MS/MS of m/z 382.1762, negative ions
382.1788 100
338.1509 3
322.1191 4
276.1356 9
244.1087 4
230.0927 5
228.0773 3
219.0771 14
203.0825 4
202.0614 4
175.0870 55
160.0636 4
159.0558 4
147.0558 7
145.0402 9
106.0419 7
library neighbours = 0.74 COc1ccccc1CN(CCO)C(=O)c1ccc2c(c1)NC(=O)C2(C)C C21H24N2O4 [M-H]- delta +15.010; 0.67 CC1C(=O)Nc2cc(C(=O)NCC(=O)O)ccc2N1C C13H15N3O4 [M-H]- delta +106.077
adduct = [M-H]-
formula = C21H25N3O4
fragments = 276.1356 C14H18N3O3-; 219.0771 C11H11N2O3-; 175.0870 C10H11N2O-; 147.0558 C8H7N2O-; 145.0402 C8H5N2O-
smiles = COc1ccccc1CN(CCO)C(=O)c1ccc2c(c1)NC(=O)C(C)N2C
instrument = Orbitrap ID-X
collision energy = stepped or merged NCE 20/45/60
